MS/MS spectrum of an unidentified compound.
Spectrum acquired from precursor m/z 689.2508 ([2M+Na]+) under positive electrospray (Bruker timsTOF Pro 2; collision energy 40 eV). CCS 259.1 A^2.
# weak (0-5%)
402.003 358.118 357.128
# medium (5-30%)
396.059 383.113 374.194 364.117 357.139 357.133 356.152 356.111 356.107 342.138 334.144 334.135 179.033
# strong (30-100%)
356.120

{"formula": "C17H20FN3OS", "smiles": "Cc1cc(C)n(-c2ccc(C(=O)N3CCCSCC3)cc2F)n1"}
